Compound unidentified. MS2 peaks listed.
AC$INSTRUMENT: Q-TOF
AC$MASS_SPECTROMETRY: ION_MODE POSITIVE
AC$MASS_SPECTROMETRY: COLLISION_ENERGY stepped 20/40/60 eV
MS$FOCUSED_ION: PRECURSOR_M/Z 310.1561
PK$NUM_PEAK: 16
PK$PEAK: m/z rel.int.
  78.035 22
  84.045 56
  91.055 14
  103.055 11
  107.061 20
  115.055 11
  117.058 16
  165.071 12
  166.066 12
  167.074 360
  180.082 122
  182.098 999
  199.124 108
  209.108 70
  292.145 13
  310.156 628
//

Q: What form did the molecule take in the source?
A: [M+H]+
Q: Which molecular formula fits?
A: C18H19N3O2
Q: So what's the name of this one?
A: (2R)-5-oxo-N-[2-phenyl-1-(pyridin-2-yl)ethyl]pyrrolidine-2-carboxamide
Q: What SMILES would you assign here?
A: O=C1CCC(C(=O)NC(Cc2ccccc2)c2ccccn2)N1
